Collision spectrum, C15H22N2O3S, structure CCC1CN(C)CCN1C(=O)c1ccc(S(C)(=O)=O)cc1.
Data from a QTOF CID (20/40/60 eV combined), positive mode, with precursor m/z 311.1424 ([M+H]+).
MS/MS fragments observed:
[65.0391,6],[92.0262,9],[93.0340,27],[98.0835,7],[104.0262,10],[121.0289,100],[161.0844,6],[183.0116,91],[226.0497,8],[226.0555,13],[240.0684,9],[311.1418,95]
CCS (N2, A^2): 203.4
